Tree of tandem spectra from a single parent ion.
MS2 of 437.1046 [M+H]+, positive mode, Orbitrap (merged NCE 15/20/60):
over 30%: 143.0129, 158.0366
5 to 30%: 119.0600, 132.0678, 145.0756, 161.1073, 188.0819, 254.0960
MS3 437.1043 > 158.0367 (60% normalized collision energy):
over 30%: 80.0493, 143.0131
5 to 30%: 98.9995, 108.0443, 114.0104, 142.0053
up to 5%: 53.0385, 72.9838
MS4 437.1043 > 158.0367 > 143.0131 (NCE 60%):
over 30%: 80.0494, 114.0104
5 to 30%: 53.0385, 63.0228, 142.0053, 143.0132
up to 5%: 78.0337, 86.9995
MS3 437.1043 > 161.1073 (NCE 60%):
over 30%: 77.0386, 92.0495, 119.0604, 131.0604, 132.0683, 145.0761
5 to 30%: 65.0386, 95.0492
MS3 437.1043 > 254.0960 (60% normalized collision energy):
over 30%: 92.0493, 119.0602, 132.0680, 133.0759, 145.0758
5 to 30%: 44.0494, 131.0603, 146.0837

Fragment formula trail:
C19H22ClN4O4S+ -(C12H13N3O3S)-> C7H9ClNO+ -(CH3)-> C6H6ClNO+
C19H22ClN4O4S+ -(C9H9ClN2O4S)-> C10H13N2+
C19H22ClN4O4S+ -(C8H6ClNO2)-> C11H16N3O2S+
Formula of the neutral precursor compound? C19H21ClN4O4S
In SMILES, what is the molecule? COc1ccc(Cl)cc1NC(=O)NCCN1c2ccccc2N(C2CC2)S1(=O)=O
